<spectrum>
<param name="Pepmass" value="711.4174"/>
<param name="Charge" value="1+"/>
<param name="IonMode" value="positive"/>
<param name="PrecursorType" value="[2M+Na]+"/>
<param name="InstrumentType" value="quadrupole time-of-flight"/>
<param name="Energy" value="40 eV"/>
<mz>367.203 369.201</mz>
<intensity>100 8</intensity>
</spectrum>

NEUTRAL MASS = 344.2134
FORMULA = C17H32N2O3S
PRECURSOR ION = C34H64N4NaO6S2+
RDBE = 3
